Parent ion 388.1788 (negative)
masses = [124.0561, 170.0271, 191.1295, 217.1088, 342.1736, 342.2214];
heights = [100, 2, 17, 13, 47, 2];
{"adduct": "[M+HCOO]-", "formula": "C18H22FN5O", "fragments": "342.1736 C18H21FN5O-, 217.1088 C11H13N4O-, 191.1295 C10H15N4-, 124.0561 C7H7FN-", "smiles": "Cc1ccc(NC(=O)Nc2c(C)nc(N3CCCC3)nc2C)cc1F", "instrument": "Orbitrap ID-X", "collision_energy": "20% (normalized)"}
